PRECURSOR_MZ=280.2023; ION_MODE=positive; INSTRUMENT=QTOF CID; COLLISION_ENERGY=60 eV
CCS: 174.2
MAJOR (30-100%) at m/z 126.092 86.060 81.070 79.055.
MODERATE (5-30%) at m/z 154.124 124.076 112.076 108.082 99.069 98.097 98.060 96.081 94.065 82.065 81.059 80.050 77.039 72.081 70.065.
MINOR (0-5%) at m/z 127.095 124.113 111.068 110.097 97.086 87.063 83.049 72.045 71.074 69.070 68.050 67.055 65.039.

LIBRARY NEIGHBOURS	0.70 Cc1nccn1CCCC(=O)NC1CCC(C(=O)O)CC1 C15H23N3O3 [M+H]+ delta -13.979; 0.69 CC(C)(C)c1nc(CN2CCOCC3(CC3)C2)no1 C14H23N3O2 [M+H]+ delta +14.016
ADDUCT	[M+H]+
FORMULA	C15H25N3O2
SMILES	CC(C)(C)c1nc(CN2CCOC(C3CCC3)C2)no1
